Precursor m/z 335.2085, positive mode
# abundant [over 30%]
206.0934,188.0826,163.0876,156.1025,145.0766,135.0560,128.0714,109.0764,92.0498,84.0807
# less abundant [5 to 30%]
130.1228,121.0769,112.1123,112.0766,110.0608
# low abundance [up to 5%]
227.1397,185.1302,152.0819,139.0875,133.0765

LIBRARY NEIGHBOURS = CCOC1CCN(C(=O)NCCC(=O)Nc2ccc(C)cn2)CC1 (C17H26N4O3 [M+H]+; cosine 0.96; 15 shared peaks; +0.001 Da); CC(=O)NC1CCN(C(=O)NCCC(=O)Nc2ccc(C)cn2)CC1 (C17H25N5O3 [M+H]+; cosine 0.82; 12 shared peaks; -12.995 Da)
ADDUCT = [M+H]+
CANDIDATE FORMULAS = C10H26N10OS (+0.1 ppm), C17H26N4O3 (+2.2 ppm), C15H23FN8 (-5.2 ppm), C16H30O7 (+6.2 ppm), C14H27F5N2O (-9.4 ppm); 20 CHNOPSFCl formulas within 10 ppm
FORMULA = C17H26N4O3
PRECURSOR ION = C17H27N4O3+
FRAGMENTS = 145.0766 C9H9N2+; 109.0764 C6H9N2+; 84.0807 C5H10N+
SMILES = C(CC(=O)Nc1ccc(C)cn1)NC(=O)N1CCCC(OCC)C1
INSTRUMENT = Bruker timsTOF Pro 2
COLLISION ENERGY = 40 eV
CCS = 181.2
